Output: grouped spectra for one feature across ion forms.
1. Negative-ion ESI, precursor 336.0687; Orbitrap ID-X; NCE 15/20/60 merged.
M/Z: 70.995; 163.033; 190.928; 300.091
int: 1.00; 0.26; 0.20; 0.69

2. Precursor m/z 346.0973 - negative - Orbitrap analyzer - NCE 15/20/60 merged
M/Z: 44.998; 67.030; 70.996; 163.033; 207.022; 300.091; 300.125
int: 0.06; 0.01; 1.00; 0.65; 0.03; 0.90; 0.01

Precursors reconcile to 301.0993 from 336.0687 as [M+Cl]-; 301.0991 from 346.0973 as [M+HCOO]-.
formula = C14H15N5OS
fragments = from the [M+HCOO]- precursor, 300.091 C14H14N5OS-
smiles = Cc1nc(-n2cccc2)sc1C(=O)NCCn1cccn1
name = 4-methyl-N-[2-(1H-pyrazol-1-yl)ethyl]-2-(1H-pyrrol-1-yl)-1,3-thiazole-5-carboxamide
